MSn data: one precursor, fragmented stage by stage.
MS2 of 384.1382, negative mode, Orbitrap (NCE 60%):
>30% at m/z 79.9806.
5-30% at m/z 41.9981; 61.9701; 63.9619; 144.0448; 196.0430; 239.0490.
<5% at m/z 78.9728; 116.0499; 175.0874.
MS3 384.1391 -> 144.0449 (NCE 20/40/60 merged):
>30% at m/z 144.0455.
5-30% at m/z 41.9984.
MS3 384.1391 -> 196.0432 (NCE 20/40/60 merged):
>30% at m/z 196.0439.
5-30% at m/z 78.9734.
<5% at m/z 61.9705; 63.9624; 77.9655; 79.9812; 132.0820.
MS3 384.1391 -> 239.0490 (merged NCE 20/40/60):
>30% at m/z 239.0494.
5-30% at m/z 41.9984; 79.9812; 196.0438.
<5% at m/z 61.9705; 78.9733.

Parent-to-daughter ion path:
C20H22N3O3S- -(C11H12N2O)-> C9H10NO2S-
C20H22N3O3S- -(C10H11N)-> C10H11N2O3S-
Adduct	[M-H]-
Formula	C20H23N3O3S
Smiles	CN1Cc2ccccc2C(NC(=O)c2cc3c(c(S(N)(=O)=O)c2)CCC3)C1
